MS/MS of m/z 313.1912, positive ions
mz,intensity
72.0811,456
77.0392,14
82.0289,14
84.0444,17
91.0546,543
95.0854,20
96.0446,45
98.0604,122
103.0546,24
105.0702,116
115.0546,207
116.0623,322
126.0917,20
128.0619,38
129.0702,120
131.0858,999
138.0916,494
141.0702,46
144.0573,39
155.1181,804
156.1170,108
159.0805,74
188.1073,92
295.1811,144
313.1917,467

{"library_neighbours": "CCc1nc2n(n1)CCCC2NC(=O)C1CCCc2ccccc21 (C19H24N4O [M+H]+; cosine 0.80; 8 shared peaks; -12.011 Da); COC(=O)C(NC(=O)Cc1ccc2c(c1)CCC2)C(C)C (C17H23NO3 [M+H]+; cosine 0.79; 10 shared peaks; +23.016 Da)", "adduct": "[M+H]+", "candidate_formulas": "C19H24N2O2 (+0.5 ppm), C9H25FN8OS (-5.4 ppm), C14H30FO4P (-8.5 ppm), C11H25FN4O5 (+9.7 ppm); 26 CHNOPSFCl formulas within 10 ppm", "formula": "C19H24N2O2", "smiles": "c1(C)ccc(C=CCC(=O)NCC2CC(=O)N(C3CC3)C2)cc1", "instrument": "Bruker timsTOF Pro 2", "collision_energy": "20/40/60 eV combined", "ccs": "175.7"}
